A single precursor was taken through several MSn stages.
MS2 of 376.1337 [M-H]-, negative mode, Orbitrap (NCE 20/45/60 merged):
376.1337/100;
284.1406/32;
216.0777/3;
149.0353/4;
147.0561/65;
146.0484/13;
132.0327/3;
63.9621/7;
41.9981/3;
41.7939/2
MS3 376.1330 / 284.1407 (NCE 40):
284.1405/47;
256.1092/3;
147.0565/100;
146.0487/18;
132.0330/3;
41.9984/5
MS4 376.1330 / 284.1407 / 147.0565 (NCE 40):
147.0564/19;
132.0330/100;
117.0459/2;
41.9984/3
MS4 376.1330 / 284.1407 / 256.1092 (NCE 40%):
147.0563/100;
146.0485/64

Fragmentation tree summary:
C18H22N3O4S-, minus C2H4O2S gives C16H18N3O2-, minus C8H11NO gives C8H7N2O-
C18H22N3O4S-, minus C2H4O2S gives C16H18N3O2-, minus C2H4 gives C14H14N3O2-
Neutral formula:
C18H23N3O4S
Resolved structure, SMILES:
Cn1c(=O)[nH]c2ccc(C(=O)N3CCS(=O)(=O)C4(CCCCC4)C3)cc21
